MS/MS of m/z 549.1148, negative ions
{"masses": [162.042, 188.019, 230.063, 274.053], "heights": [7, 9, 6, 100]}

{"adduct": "[2M-H]-", "formula": "C14H13NO3S", "fragments": "274.053 C14H12NO3S-", "instrument": "Bruker timsTOF Pro 2", "collision_energy": "40 eV", "ccs": "222.9"}
